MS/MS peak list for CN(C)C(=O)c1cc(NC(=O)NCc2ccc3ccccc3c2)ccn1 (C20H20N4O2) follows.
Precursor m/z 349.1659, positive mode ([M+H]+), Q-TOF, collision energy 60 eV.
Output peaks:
66.0340=45;91.0298=29;93.0453=999;115.0547=43;119.0248=259;121.0405=32;141.0707=119;232.0981=27;233.1063=22
CCS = 186.3
